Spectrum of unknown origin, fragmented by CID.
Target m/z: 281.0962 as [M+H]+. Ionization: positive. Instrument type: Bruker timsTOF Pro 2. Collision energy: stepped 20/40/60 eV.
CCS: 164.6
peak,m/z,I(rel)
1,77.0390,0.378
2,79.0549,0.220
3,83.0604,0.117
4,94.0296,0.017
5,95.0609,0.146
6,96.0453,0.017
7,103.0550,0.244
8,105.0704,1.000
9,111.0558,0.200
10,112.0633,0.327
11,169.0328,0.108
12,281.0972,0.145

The [M+H]+ assignment implies a neutral mass of 281.0962 - 1.0073 = 280.0889 Da.
formula_candidates=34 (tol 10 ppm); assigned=C13H16N2O3S; error=+2.7 ppm; rdbe=7
Subformula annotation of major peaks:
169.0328 C8H9O2S+, loss of C5H8N2O
112.0633 C5H8N2O+, loss of C8H9O2S
111.0558 C5H7N2O+, loss of C8H10O2S
105.0704 C8H9+, loss of C5H8N2O3S
103.0550 C8H7+, loss of C5H10N2O3S
95.0609 C5H7N2+, loss of C8H10O3S
83.0604 C4H7N2+, loss of C9H10O3S
79.0549 C6H7+, loss of C7H10N2O3S
77.0390 C6H5+, loss of C7H12N2O3S; phenyl
Here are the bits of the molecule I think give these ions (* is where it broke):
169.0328 *S(=O)(=O)c1ccccc1CC
112.0633 *NCCc1cnoc1
111.0558 *NCCc1cnoc1
105.0704 *c1ccccc1CC
Structure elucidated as CCc1ccccc1S(=O)(=O)NCCc1cnoc1; its formula is C13H16N2O3S.
